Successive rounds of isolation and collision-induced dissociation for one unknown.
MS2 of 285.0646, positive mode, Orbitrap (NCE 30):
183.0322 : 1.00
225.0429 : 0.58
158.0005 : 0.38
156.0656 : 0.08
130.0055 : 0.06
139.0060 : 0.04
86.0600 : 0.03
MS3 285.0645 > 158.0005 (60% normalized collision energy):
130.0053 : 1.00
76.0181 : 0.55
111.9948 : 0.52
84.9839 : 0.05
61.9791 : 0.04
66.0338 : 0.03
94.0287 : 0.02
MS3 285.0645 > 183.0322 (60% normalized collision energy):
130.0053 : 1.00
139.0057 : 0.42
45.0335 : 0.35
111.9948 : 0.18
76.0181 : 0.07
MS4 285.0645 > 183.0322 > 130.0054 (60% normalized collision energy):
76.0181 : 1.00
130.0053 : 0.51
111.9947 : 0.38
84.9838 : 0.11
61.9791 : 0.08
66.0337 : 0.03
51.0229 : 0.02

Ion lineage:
C12H14ClN2O4+ -(C4H6O3)-> C8H8ClN2O+ -(C3H3N)-> C5H5ClNO+
{"adduct": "[M+H]+", "formula": "C12H13ClN2O4", "smiles": "O=C(O)CC1COCCN1C(=O)c1ccc(Cl)cn1"}
